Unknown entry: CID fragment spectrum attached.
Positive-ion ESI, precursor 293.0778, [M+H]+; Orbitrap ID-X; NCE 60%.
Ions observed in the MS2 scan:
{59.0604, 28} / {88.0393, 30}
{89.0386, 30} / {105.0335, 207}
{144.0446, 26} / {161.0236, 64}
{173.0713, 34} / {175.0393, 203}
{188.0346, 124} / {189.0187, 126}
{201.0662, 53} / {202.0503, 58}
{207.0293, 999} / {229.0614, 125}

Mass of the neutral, [M+H]+ basis: 293.0778 - 1.0073 = 292.0705 Da
Mass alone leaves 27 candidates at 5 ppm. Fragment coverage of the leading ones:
C9H8F4N6O +3.3 ppm, 63%
C13H12N2O6 +3.4 ppm, 100%
C11H14F2N2O3S +4.1 ppm, 73%
C9H11F3N6S -4.4 ppm, 30%
In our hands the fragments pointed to C13H12N2O6: +3.4 ppm, RDBE 9.
Interpreting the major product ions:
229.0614 C12H9N2O3+, loss of CH4O3
202.0503 C11H8NO3+, loss of C2H5NO3
201.0662 C11H9N2O2+, loss of C2H4O4
189.0187 C10H5O4+, loss of C3H8N2O2
188.0346 C10H6NO3+, loss of C3H7NO3
175.0393 C10H7O3+, loss of C3H6N2O3
161.0236 C9H5O3+, loss of C4H8N2O3
88.0393 C3H6NO2+, loss of C10H7NO4
Fragment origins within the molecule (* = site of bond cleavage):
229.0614 *c1ccc2cc(C(=O)NCC(*)N)c(=O)oc2c1
202.0503 *CNC(=O)c1cc2ccc(*)cc2oc1=O
189.0187 *C(=O)c1cc2ccc(O)cc2oc1=O
188.0346 *NC(=O)c1cc2ccc(*)cc2oc1=O
Answer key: HADA (C13H12N2O6); SMILES NC(CNC(=O)c1cc2ccc(O)cc2oc1=O)C(=O)O
